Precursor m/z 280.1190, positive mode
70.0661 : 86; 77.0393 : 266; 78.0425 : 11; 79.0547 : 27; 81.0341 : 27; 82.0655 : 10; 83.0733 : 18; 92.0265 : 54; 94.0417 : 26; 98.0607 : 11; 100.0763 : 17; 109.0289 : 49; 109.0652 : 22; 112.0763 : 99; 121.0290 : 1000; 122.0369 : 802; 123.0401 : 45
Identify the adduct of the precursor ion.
[M+H]+
Formula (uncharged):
C14H17NO5
Please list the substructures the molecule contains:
carboxylic acid, amide, methoxy, benzene ring, pyrrolidine
Putative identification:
1-[2-(2-methoxyphenoxy)acetyl]pyrrolidine-2-carboxylic acid
Assigned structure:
COc1ccccc1OCC(=O)N1CCCC1C(=O)O
Instrument:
Bruker timsTOF Pro 2
Which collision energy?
60 eV
